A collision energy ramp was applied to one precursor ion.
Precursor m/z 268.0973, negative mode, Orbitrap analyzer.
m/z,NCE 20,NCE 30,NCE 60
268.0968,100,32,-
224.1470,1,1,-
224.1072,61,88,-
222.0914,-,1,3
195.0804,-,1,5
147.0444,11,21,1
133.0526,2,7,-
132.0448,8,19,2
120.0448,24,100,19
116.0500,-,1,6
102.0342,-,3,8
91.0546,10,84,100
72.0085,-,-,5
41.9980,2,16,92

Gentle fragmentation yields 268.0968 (C16H14NO3-) as the main ion, while stronger fragmentation makes 91.0546 (C7H7-) the main ion.
adduct: [M-H]-
fragments: 224.1072 C15H14NO-; 147.0444 C9H7O2-; 132.0448 C8H6NO-; 120.0448 C7H6NO-; 91.0546 C7H7-; 41.9980 CNO-
formula: C16H15NO3
np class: Amino acids and Peptides; Small peptides; Dipeptides
smiles: c1ccccc1CC(NC(=O)c1ccccc1)C(=O)O
name: N-Benzoyl-l-phenylalanine
